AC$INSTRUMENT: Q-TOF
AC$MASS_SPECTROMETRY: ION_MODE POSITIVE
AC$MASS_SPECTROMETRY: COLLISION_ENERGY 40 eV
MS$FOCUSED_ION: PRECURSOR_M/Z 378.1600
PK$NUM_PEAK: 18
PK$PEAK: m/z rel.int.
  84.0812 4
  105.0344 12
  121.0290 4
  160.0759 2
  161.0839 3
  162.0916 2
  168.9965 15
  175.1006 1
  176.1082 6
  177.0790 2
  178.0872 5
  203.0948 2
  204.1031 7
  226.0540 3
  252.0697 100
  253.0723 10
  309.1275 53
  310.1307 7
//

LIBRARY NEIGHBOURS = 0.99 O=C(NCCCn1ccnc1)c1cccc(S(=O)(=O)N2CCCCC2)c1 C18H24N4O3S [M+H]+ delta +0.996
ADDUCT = [M+H]+
FORMULA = C17H23N5O3S
FRAGMENTS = 309.1275 C15H21N2O3S+; 252.0697 C12H14NO3S+; 168.9965 C7H5O3S+; 105.0344 C7H5O+; 84.0812 C5H10N+
SMILES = O=C(NCCCn1ccnn1)c1cccc(S(=O)(=O)N2CCCCC2)c1
